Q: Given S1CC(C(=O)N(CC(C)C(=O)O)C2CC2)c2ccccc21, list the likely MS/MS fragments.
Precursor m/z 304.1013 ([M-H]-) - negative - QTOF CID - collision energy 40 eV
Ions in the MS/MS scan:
* x: 73.028, y: 14
* x: 87.046, y: 8
* x: 112.041, y: 4
* x: 114.055, y: 8
* x: 133.012, y: 7
* x: 135.027, y: 100
* x: 142.087, y: 85
Ion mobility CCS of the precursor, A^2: 254.0
